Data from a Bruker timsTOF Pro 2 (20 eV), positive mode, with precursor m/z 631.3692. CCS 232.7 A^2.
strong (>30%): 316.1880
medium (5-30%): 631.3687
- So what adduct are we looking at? [2M+H]+
- MONOISOTOPIC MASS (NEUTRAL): 315.1808
- What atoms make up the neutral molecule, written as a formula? C15H21N7O
